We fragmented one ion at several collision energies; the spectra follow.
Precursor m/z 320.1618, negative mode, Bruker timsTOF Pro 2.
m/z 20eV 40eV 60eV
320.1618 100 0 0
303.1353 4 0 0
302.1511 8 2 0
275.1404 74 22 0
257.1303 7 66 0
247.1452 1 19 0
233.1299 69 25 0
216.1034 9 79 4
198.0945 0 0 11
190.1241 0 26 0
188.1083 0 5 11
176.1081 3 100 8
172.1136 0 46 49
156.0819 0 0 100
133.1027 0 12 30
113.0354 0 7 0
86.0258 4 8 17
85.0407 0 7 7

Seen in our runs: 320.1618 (C16H22N3O4-) tops the low-energy scan, 156.0819 (C11H10N-) tops the high-energy scan.
Adduct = [M-H]-
Fragments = 275.1404 C15H19N2O3-; 257.1303 C15H17N2O2-; 247.1452 C14H19N2O2-; 233.1299 C13H17N2O2-; 216.1034 C13H14NO2-; 198.0945 C13H12NO-; 190.1241 C12H16NO-; 188.1083 C12H14NO-
Formula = C16H23N3O4
Smiles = CC(C)(C)c1ccc(C(=O)NCC(=O)NCC(O)C(N)=O)cc1
